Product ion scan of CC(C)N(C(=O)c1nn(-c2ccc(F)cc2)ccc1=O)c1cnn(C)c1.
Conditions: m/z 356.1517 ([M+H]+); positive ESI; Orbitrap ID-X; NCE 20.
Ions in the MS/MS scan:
148.087 42, 235.051 53, 296.095 322, 314.105 999, 356.151 395
